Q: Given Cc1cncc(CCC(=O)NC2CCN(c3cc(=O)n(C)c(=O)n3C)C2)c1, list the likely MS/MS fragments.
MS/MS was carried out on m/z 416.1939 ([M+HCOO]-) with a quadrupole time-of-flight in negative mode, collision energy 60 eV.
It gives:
# medium (5 to 30%)
163.037, 187.088, 166.099, 195.089, 154.069, 154.063, 132.044, 203.117, 223.120, 118.064, 206.091
# large (over 30%)
178.062, 146.061, 163.039, 118.067, 163.089
CCS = 200.2
